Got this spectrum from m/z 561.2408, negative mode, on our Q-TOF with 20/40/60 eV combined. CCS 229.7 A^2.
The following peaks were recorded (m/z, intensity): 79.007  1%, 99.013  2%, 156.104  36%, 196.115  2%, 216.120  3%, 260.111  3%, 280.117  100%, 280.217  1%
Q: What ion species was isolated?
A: [2M-H]-
Q: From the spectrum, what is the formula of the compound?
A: C12H18F3NO3
Q: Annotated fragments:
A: 260.111 C12H16F2NO3-; 156.104 C8H14NO2-
Q: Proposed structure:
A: CC1CCC(NC(=O)CCC(F)(F)F)(C(=O)O)CC1
